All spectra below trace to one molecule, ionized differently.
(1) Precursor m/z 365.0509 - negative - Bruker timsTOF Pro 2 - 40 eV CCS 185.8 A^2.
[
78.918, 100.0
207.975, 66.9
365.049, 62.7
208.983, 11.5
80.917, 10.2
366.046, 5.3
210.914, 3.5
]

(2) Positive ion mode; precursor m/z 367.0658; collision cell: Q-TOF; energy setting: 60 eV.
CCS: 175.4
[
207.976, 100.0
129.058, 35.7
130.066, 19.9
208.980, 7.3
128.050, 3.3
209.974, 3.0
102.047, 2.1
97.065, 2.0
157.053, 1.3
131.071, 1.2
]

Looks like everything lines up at 366.0582 from 365.0509 as [M-H]-; 366.0585 from 367.0658 as [M+H]+ neutral.
Give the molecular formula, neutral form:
C16H19BrN2O3
Fragment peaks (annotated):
from the [M-H]- precursor, 207.975 C9H7BrN-, 78.918 Br-
Structural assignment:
O=C(Cc1c[nH]c2cc(Br)ccc12)NC1(CO)CCOCC1
